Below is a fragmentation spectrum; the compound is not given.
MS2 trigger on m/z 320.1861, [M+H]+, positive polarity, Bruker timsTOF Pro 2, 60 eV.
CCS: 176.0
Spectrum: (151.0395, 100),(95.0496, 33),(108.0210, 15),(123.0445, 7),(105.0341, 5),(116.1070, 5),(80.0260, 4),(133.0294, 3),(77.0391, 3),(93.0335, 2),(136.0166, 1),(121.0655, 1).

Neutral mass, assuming [M+H]+: 320.1861 - 1.0073 = 319.1788 Da.
Tolerance 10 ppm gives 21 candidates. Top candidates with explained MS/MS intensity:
C11H25N7O2S -0.7 ppm, 97%
C18H25NO4 +1.5 ppm, 100%
C13H26ClN5O2 +4.1 ppm, 88%
C14H21N7O2 +9.9 ppm, 99%
Coverage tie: C18H25NO4 and C14H21N7O2. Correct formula C18H25NO4, mass error +1.5 ppm, RDBE 7.
Fragments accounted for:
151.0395 C8H7O3+, loss of C10H19NO
123.0445 C7H7O2+, loss of C11H19NO2
116.1070 C6H14NO+, loss of C12H12O3
108.0210 C6H4O2+, loss of C12H22NO2
105.0341 C7H5O+, loss of C11H21NO3; benzoyl
95.0496 C6H7O+, loss of C12H19NO3
80.0260 C5H4O+, loss of C13H22NO3
The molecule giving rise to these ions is COc1ccc(C(=O)N2CCOCCC2C)c(OCC2CC2)c1 (C18H25NO4).
